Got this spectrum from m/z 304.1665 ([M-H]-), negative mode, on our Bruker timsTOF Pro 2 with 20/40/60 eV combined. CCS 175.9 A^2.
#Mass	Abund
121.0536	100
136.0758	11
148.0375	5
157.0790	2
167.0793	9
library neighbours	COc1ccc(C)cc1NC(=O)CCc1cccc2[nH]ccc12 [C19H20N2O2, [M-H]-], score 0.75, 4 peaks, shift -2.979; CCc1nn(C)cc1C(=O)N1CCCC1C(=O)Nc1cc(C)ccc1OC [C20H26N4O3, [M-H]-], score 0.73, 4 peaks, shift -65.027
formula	C16H23N3O3
fragments	148.0375 C8H6NO2-, 136.0758 C8H10NO-, 121.0536 C7H7NO-
smiles	CNC(=O)C1CCCN1CC(=O)Nc1cc(C)ccc1OC
